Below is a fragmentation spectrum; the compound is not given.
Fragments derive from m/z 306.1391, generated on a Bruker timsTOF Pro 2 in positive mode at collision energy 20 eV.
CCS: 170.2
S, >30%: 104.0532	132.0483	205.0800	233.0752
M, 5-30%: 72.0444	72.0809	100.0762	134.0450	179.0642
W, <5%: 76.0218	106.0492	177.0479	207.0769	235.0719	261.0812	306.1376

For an [M+H]+ ion, the uncharged species has mass 306.1391 - 1.0073 = 305.1318 Da.
10 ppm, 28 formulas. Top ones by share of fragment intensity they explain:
C11H20FN5O2S -1.1 ppm, 77%
C8H18F3N5O4 +2.4 ppm, 78%
C14H19N5OS +2.6 ppm, 97%
C11H17F2N5O3 +6.2 ppm, 78%
C9H19F4N5S +6.9 ppm, 94%
Scoring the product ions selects C14H19N5OS (mass error +2.6 ppm, RDBE 8).
Fragment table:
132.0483 C5H10NOS+, loss of C9H10N4
104.0532 C4H10NS+, loss of C10H10N4O
100.0762 C5H10NO+, loss of C9H10N4S
72.0809 C4H10N+, loss of C10H10N4OS
72.0444 C3H6NO+, loss of C11H14N4S
The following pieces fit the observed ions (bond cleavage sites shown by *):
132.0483 *SC(C)C(=O)N(C)C
100.0762 *C(C)C(=O)N(C)C
72.0444 *C(=O)N(C)C
Assigned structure n1nnc(SC(C)C(=O)N(C)C)n1-c1ccc(C)cc1C; molecular formula C14H19N5OS.
